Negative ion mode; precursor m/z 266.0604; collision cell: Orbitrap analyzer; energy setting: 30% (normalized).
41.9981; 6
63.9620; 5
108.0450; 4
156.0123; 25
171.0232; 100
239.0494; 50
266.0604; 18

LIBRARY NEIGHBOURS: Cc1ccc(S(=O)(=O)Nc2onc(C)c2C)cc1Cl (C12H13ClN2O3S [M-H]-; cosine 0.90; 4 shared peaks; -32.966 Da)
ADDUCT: [M-H]-
CANDIDATE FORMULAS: C11H13N3O3S (-0.3 ppm), C9H7F2N7O (-1.3 ppm), C9H15FNO5P (+1.8 ppm); 14 CHNOPSFCl formulas within 5 ppm
FORMULA: C11H13N3O3S
CLASS: Benzenoids > Benzene and substituted derivatives > Benzenesulfonamides
SMILES: Cc1noc(NS(=O)(=O)c2ccc(N)cc2)c1C
NAME: sulfisoxazole
